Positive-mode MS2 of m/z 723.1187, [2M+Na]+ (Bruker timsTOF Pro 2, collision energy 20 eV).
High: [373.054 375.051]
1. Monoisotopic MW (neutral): 350.0645
2. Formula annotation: C14H14ClF3N2O3
